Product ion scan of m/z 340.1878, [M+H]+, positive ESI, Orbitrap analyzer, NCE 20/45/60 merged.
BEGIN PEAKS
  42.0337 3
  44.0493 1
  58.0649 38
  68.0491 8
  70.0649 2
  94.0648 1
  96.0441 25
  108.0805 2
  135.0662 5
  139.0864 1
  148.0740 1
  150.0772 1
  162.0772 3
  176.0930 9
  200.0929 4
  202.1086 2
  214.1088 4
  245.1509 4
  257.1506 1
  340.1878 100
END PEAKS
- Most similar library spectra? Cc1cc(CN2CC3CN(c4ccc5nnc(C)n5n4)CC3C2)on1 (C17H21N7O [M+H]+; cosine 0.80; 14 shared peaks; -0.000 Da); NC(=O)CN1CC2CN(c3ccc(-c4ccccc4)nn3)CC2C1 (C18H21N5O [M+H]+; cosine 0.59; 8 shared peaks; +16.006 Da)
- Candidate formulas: C17H21N7O (-0.7 ppm), C12H21F4N7 (+3.1 ppm), C14H27F2N3O2S (+3.9 ppm), C14H22FN7O2 (-4.1 ppm), C16H34ClNS2 (-4.7 ppm); 17 CHNOPSFCl formulas within 5 ppm
- From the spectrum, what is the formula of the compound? C17H21N7O
- In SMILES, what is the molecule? Cc1cc(CN2CC3CN(c4ncnc5c4ncn5C)CC3C2)on1
- What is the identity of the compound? 9-methyl-6-{5-[(3-methyl-1,2-oxazol-5-yl)methyl]-octahydropyrrolo[3,4-c]pyrrol-2-yl}-9H-purine
